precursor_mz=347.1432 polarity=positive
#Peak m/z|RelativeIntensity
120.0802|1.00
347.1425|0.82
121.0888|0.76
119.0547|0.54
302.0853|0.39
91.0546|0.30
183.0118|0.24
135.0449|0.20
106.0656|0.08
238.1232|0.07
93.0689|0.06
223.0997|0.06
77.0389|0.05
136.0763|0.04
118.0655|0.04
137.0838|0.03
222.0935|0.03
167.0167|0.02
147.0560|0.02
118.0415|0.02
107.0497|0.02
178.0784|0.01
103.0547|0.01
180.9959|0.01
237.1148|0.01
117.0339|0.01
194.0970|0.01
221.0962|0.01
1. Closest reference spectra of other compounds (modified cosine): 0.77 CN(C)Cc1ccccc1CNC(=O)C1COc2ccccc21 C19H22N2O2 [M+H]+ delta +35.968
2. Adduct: [M+H]+
3. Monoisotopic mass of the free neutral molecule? 346.1351
4. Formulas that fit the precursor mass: C9H24FN6O3PS (+2.0 ppm), C18H22N2O3S (+2.3 ppm), C13H23ClN6OS (+4.8 ppm); 78 CHNOPSFCl formulas within 10 ppm
5. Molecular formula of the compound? C18H22N2O3S
6. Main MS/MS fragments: 302.0853 C16H16NO3S+; 121.0888 C8H11N+; 120.0802 C8H10N+
7. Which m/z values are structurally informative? 91.0546 = benzyl/tropylium; 77.0389 = phenyl
8. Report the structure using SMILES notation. Cc1ccc(CN(C)C)cc1NS(=O)(=O)c1ccc2c(c1)CCO2
9. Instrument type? Bruker timsTOF Pro 2
10. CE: 20/40/60 eV combined
11. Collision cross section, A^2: 185.3
